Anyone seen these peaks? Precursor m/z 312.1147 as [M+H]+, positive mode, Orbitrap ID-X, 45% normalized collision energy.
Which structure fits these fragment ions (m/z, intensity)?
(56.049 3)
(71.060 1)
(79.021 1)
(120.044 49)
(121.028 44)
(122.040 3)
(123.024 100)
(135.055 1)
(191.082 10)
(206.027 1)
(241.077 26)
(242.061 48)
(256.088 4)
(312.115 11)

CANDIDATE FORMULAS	C17H14FN3O2 (+1.3 ppm), C10H22N3O4PS (+1.8 ppm), C9H15F6N3O2 (+1.9 ppm), C9H18FN5O4S (+3.4 ppm); 21 CHNOPSFCl formulas within 5 ppm
FORMULA	C17H14FN3O2
FRAGMENTS	256.088 C14H11FN3O+, 123.024 C7H4FO+, 120.044 C7H6NO+
GROUPS	amide; benzene ring; aryl fluoride
SMILES	CCc1nnc(-c2ccc(NC(=O)c3ccc(F)cc3)cc2)o1
